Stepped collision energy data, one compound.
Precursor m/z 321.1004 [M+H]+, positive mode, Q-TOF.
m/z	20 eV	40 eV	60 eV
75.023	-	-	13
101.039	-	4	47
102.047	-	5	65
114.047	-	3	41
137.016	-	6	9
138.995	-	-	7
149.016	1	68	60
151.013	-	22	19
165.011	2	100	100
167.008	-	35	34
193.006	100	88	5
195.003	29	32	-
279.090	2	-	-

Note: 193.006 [C10H6ClO2+] is the top peak at low CE, replaced by 165.011 [C9H6ClO+] once the energy is high.
fragments: 193.006 C10H6ClO2+, 165.011 C9H6ClO+, 149.016 C9H6Cl+, 114.047 C9H6+, 102.047 C8H6+, 101.039 C8H5+, 75.023 C6H3+
formula: C16H17ClN2O3
smiles: CC(=O)N1CCN(C(=O)C2=Cc3cc(Cl)ccc3OC2)CC1
